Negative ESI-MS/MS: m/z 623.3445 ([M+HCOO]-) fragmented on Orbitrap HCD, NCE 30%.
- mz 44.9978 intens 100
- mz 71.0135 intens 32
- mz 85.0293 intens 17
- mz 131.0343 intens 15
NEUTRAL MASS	578.3455
CANDIDATE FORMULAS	C30H50ClF3N2O3 (+0.2 ppm), C23H50ClF3N8OS (-1.0 ppm), C32H50O9 (+1.4 ppm), C22H47F4N8O3P (+3.1 ppm), C25H47FN6O8 (+4.1 ppm); 125 CHNOPSFCl formulas within 5 ppm
FORMULA	C32H50O9
FRAGMENTS	85.0293 C4H5O2-; 71.0135 C3H3O2-; 44.9978 CHO2-
CLASS	Steroids and steroid derivatives / Steroidal glycosides
GROUPS	alcohol; glycoside; steroid-type tetracycle
SMILES	CC1CCC2(OC1)OC1CC3C4CC=C5CC(O)CC(OC6OCC(O)C(O)C6O)C5(C)C4CCC3(C)C1(O)C2C
